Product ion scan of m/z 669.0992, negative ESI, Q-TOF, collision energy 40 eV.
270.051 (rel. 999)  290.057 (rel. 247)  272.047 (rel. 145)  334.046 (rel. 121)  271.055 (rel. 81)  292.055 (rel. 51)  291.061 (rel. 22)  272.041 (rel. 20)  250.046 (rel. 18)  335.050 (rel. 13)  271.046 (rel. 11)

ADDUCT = [2M-H]-
FORMULA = C14H13ClF3NO3
SMILES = Cc1ccc(C(=O)N2CCC(C(=O)O)(C(F)(F)F)C2)c(Cl)c1
